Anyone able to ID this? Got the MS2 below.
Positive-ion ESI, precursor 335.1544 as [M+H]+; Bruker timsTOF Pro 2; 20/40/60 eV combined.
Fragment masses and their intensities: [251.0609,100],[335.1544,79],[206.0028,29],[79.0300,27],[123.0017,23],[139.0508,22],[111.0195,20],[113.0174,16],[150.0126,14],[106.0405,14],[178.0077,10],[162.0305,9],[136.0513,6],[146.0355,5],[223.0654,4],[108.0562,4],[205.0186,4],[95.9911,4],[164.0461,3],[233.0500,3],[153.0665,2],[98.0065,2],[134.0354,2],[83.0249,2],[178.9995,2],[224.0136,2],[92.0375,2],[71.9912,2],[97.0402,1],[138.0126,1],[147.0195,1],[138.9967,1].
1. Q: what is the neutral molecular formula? C16H22N4O2S
2. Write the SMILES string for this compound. CCC(CC)CN(CC)C(=O)c1coc(Sc2ncccn2)n1
